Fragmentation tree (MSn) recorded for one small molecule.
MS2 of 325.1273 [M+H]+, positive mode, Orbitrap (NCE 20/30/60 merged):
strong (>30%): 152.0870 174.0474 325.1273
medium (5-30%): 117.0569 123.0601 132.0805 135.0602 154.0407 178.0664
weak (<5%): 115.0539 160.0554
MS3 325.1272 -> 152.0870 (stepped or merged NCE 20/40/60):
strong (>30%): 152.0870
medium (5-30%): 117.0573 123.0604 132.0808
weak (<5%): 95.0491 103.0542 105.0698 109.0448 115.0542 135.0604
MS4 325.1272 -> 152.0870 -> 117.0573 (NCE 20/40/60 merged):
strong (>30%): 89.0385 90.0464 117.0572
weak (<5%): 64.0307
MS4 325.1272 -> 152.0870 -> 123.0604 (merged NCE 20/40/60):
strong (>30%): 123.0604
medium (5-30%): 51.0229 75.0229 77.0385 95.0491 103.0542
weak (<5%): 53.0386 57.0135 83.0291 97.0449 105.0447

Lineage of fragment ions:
C15H16F3N4O+ -(C6H5F2N3O)-> C9H11FN+ -(CH4F)-> C8H7N+
C15H16F3N4O+ -(C6H5F2N3O)-> C9H11FN+ -(CH3N)-> C8H8F+
From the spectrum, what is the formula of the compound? C15H15F3N4O
Which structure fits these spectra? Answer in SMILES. O=C(Nc1ccn(CC(F)F)n1)N1CCc2cc(F)ccc2C1
